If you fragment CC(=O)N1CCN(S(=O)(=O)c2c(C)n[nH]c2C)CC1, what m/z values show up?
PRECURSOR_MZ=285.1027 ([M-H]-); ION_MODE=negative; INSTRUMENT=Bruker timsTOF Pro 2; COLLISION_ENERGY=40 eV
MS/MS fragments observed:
{94.053, 100}
{95.062, 4}
{110.048, 33}
{158.015, 75}
{285.102, 6}
CCS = 164.2
